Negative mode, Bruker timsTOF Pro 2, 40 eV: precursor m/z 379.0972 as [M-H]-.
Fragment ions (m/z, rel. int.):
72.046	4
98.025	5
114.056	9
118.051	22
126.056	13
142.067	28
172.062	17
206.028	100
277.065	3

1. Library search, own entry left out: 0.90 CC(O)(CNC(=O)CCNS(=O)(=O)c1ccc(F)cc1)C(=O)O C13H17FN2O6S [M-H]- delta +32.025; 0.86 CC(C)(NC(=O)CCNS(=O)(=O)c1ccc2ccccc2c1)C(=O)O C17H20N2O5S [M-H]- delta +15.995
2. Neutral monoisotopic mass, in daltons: 380.1042
3. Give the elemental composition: C17H20N2O6S
4. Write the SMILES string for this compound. CC(O)(CNC(=O)CCNS(=O)(=O)c1ccc2ccccc2c1)C(=O)O
5. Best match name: 2-hydroxy-2-methyl-3-[3-(naphthalene-2-sulfonamido)propanamido]propanoic acid
